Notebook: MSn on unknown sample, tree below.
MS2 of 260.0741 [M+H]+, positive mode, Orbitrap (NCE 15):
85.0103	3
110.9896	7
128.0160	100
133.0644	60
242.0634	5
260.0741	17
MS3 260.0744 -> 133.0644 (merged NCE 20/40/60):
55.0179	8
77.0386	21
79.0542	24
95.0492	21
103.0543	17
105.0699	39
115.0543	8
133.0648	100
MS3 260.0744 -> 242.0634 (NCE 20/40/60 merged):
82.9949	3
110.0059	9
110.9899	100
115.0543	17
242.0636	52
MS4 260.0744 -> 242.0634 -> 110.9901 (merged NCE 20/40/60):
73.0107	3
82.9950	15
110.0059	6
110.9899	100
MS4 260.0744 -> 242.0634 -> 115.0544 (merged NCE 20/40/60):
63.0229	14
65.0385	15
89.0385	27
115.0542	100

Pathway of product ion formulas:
C14H14NO2S+ -(C5H5NOS)-> C9H9O+
C14H14NO2S+ -(H2O)-> C14H12NOS+ -(C9H9N)-> C5H3OS+
C14H14NO2S+ -(H2O)-> C14H12NOS+ -(C5H5NOS)-> C9H7+
1. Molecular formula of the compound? C14H13NO2S
2. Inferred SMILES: O=C(NC1c2ccccc2CC1O)c1ccsc1
